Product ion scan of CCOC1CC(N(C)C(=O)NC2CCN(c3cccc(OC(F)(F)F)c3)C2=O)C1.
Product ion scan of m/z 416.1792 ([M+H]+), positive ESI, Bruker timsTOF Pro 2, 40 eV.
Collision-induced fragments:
84.0809: 100
128.0708: 81
99.0806: 77
244.0582: 62
287.0642: 57
71.0494: 50
259.0690: 36
190.0478: 30
130.1230: 28
112.1126: 19
158.0599: 14
156.1020: 13
216.0635: 9
201.0668: 9
